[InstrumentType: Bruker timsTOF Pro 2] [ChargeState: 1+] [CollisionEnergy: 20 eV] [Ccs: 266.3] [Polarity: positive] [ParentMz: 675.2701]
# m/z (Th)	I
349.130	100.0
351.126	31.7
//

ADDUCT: [2M+Na]+
FORMULA: C16H23ClN2O3
